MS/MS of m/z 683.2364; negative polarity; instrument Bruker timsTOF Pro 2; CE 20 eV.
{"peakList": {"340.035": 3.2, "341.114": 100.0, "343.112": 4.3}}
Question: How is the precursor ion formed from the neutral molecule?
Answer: [2M-H]-
Question: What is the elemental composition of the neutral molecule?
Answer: C13H21F3N2O3S
